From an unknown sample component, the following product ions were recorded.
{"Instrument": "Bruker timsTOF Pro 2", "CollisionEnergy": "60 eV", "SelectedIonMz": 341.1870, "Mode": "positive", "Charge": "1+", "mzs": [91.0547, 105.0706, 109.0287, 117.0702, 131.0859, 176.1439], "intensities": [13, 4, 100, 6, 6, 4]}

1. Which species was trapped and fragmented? [M+H]+
2. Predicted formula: C20H24N2O3
3. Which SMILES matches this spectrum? O=C(CNC(=O)c1ccoc1C)N1CCCC(c2ccccc2)CC1
